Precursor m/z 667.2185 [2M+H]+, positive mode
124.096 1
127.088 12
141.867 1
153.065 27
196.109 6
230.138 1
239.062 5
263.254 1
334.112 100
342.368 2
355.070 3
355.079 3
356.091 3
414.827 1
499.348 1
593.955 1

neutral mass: 333.1049
formula: C12H14F3N5O3
fragments: 334.112 C12H15F3N5O3+, 153.065 C7H9N2O2+, 127.088 C6H11N2O+
groups: urea, trifluoromethyl
smiles: CC(C)c1cc(NC(=O)NC(C)c2nc(C(F)(F)F)no2)no1
instrument: Bruker timsTOF Pro 2
collision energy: 40 eV
ccs: 234.3
